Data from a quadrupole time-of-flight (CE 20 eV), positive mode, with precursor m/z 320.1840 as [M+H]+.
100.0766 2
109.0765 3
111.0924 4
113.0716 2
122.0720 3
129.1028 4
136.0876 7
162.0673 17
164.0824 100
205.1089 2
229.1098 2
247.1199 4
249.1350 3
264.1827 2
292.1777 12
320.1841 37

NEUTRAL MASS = 319.1757
CANDIDATE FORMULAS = C14H21N7O2 (+3.3 ppm), C14H29N3OS2 (+4.8 ppm), C11H25ClF3N5 (+5.2 ppm); 22 CHNOPSFCl formulas within 10 ppm
FORMULA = C14H21N7O2
FRAGMENTS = 129.1028 C6H13N2O+; 111.0924 C6H11N2+
SMILES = Cc1c(C(=O)N2CC(O)C(N(C)C)C2)nnn1-c1ccn(C)n1
